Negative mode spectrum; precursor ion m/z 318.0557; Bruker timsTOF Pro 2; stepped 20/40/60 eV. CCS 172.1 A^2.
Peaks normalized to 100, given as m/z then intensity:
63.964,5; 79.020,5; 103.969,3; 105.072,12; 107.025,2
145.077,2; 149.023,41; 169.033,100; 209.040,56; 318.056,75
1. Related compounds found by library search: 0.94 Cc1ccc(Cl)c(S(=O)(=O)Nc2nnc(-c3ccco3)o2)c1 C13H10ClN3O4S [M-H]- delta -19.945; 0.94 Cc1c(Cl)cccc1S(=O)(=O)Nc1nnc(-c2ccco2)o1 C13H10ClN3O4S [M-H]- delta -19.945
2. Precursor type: [M-H]-
3. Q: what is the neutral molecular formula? C14H13N3O4S
4. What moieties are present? sulfonamide; benzene ring; furan
5. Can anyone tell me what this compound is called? N-[5-(furan-2-yl)-1,3,4-oxadiazol-2-yl]-2,5-dimethylbenzene-1-sulfonamide
6. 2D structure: Cc1ccc(C)c(S(=O)(=O)Nc2nnc(-c3ccco3)o2)c1
